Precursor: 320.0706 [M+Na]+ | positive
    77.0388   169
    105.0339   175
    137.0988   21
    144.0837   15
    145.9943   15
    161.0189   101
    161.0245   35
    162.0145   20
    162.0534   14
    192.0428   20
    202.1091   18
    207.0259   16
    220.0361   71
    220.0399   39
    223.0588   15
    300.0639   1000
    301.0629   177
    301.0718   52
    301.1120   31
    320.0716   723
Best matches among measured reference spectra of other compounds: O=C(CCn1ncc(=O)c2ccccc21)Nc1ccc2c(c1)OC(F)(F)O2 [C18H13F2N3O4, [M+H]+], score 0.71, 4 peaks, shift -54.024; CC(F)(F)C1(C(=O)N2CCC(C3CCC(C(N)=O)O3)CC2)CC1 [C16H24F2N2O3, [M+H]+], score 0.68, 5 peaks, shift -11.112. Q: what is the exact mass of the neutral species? 297.0813. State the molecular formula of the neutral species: C14H13F2NO4. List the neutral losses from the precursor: FH (hydrogen fluoride) to 300.0639. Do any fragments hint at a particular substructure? 77.0388 = phenyl. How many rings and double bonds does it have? 8. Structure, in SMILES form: COCc1ccc(C(=O)Nc2cccc(OC(F)F)c2)o1. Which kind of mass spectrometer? Bruker timsTOF Pro 2. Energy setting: 20/40/60 eV combined. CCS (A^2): 176.4.
